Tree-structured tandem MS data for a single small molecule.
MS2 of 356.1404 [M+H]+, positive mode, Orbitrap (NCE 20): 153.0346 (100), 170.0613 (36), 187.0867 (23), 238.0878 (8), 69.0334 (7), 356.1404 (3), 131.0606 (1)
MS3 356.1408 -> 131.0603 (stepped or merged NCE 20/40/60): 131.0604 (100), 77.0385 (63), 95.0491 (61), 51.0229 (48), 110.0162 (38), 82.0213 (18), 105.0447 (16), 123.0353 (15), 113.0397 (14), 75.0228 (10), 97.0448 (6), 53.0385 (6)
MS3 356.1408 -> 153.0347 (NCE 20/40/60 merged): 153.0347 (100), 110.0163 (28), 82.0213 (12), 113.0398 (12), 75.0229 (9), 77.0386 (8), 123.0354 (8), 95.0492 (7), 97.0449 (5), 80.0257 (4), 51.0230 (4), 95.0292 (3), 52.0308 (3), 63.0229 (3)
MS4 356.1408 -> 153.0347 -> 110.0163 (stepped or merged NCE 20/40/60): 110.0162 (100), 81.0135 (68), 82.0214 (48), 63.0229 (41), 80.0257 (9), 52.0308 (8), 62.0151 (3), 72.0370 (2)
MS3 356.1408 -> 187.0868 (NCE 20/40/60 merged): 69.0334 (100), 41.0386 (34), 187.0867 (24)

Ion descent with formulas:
C19H19FN3O3+ -(C11H12FNO3)-> C8H7N2+
C19H19FN3O3+ -(C11H13N3O)-> C8H6FO2+ -(C2H3O)-> C6H3FO+
C19H19FN3O3+ -(C8H8FNO2)-> C11H11N2O+
- Which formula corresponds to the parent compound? C19H18FN3O3
- Assigned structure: c1ccccc1-c1noc(C(C)CNC(=O)c2ccc(OC)cc2F)n1
